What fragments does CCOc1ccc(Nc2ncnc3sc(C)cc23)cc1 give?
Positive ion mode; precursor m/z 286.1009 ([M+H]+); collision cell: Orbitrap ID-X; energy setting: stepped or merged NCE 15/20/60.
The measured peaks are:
286.1008:100.0
258.0694:16.9
257.0616:4.1
230.0746:2.7
229.0667:5.2
228.0590:11.9
150.0244:3.6
149.0165:5.9
135.0550:3.3
124.0212:9.2
109.0520:10.4
108.0441:5.0
